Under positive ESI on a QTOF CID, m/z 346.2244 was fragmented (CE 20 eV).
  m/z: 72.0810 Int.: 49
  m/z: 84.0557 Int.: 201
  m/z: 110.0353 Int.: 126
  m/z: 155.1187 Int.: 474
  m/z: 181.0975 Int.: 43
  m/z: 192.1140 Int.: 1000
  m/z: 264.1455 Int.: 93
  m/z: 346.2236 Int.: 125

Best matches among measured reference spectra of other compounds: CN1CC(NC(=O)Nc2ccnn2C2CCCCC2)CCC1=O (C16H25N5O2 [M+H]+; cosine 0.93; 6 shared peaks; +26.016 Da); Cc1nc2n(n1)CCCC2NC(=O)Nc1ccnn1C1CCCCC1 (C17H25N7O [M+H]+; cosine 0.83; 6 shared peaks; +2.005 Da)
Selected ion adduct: [M+H]+
What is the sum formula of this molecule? C18H27N5O2
Which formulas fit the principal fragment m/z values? 192.1140 C10H14N3O+; 155.1187 C8H15N2O+; 84.0557 C3H6N3+
Predicted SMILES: O=C(NCC1CC(=O)N(C2CC2)C1)Nc1ccnn1C1CCCCC1
